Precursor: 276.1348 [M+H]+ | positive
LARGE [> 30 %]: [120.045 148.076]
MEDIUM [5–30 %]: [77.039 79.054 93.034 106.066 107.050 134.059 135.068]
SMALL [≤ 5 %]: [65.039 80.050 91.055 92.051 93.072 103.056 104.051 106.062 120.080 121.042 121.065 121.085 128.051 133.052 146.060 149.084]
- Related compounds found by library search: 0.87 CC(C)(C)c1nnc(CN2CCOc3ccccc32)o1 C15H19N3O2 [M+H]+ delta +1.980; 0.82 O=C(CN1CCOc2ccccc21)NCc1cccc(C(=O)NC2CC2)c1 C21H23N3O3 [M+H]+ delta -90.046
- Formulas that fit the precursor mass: C14H17N3O3 (+1.9 ppm), C11H18FN3O4 (-2.2 ppm), C12H19F2N3S (+2.7 ppm), C10H21F3NO2P (+4.8 ppm), C12H14FN7 (-7.1 ppm); 16 CHNOPSFCl formulas within 10 ppm
- Proposed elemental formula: C14H17N3O3
- Functional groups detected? amide; imide; aniline nitrogen; urea; benzene ring
- Annotation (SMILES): C=CCNC(=O)NC(=O)CN1CCOc2ccccc21
- MS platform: Bruker timsTOF Pro 2
- CE: 60 eV
- Collision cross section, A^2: 163.3
